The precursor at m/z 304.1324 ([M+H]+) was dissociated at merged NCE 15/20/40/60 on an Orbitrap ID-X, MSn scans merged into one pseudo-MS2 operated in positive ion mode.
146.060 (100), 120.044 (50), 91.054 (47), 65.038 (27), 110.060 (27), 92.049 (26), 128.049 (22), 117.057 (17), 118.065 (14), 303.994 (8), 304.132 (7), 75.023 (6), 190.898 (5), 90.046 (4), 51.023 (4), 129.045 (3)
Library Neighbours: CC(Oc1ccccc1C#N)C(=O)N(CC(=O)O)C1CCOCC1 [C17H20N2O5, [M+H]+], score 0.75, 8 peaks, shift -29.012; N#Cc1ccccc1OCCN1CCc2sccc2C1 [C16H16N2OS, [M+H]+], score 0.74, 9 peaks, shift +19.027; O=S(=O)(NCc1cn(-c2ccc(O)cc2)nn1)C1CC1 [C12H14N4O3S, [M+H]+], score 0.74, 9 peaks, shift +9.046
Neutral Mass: 303.1259
Candidate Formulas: C11H23ClFNO5 (+0.8 ppm), C12H18F5NO2 (-2.1 ppm), C20H17NO2 (-2.7 ppm), C9H19F2N3O6 (+3.1 ppm), C9H22FN3O5S (-4.3 ppm); 18 CHNOPSFCl formulas within 5 ppm
Formula: C20H17NO2
Diagnostic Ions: 91.054 = benzyl/tropylium
Smiles: COc1ccc2ccccc2c1C=Nc1cccc(C(C)=O)c1
